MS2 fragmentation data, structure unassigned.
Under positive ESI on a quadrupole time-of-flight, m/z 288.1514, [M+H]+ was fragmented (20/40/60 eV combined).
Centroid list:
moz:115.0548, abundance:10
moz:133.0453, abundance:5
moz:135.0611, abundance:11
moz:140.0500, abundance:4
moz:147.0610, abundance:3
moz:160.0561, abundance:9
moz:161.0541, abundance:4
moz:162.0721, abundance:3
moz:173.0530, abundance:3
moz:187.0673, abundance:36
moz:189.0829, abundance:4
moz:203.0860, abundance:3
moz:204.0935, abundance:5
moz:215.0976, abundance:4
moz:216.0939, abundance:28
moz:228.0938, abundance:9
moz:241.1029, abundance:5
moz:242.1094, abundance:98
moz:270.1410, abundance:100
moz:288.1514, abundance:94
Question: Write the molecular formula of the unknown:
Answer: C16H18FN3O
Question: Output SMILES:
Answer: Cc1cccc(-c2cnc(N3CCCC(O)C3)nc2)c1F
